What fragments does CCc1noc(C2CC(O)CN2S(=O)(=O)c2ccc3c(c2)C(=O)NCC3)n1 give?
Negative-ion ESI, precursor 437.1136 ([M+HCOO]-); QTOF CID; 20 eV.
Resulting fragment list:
210.023; 54 = C9H8NO3S-
267.043; 3 = C11H11N2O4S-
391.107; 100 = C17H19N4O5S-
CCS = 276.6
